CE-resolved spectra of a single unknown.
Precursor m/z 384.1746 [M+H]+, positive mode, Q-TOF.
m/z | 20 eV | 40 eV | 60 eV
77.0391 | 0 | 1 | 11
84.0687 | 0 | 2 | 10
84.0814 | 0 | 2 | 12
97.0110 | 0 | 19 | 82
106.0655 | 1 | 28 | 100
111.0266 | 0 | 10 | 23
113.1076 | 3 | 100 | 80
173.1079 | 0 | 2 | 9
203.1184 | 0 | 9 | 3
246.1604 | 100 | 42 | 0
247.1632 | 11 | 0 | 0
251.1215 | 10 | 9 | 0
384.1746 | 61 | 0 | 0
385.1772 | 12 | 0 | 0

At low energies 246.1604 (C14H20N3O+) dominates the spectrum; 106.0655 (C7H8N+) does so at high energies.
Major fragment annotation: 246.1604 C14H20N3O+, 113.1076 C6H13N2+, 111.0266 C6H7S+, 106.0655 C7H8N+, 97.0110 C5H5S+, 84.0814 C5H10N+, 77.0391 C6H5+. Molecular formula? C21H25N3O2S. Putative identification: 1-phenyl-3-{4-[3-(thiophen-3-yl)propanoyl]piperazin-1-yl}pyrrolidin-2-one. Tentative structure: O=C(CCc1ccsc1)N1CCN(C2CCN(c3ccccc3)C2=O)CC1.
